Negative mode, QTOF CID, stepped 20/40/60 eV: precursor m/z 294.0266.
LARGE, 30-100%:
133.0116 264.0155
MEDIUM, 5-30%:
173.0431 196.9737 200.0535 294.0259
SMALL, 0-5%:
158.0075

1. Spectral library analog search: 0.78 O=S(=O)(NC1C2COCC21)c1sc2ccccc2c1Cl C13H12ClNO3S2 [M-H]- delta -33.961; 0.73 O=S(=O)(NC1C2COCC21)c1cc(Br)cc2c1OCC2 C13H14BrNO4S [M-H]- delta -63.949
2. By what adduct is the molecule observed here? [M-H]-
3. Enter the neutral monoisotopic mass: 295.0337
4. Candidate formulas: C13H13NO3S2 (+0.6 ppm), C8H14ClF3NO3P (-4.5 ppm), C7H15F2NO5S2 (-7.1 ppm); 50 CHNOPSFCl formulas within 10 ppm
5. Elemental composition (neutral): C13H13NO3S2
6. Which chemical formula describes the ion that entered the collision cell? C13H12NO3S2-
7. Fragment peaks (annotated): 264.0155 C12H10NO2S2-, 196.9737 C8H5O2S2-, 133.0116 C8H5S-
8. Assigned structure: O=S(=O)(NC1C2COCC21)c1csc2ccccc12
